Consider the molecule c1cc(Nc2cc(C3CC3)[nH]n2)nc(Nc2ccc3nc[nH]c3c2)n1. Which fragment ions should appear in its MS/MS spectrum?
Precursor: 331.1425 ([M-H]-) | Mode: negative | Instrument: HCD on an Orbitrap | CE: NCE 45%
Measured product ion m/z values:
157.0519:999[C8H5N4-] 263.1051:221 147.0676:89 208.0625:55[C11H6N5-] 146.0722:46 156.0439:45[C8H4N4-] 67.0297:40[C3H3N2-] 65.0140:40[C3HN2-] 142.0407:35 331.1449:33
